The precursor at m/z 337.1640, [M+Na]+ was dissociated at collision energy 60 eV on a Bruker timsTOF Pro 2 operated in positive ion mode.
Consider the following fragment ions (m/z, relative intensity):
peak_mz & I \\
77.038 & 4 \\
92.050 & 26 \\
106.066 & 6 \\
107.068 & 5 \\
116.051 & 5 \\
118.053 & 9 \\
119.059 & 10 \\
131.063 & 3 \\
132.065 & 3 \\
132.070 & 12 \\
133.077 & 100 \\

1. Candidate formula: C17H22N4O2
2. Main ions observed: 133.077 C8H9N2+; 132.070 C8H8N2+; 92.050 C6H6N+
3. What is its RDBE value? 9
4. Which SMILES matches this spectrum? c12ccccc1NC(=O)C(C)CN2Cc1noc(CCCC)n1
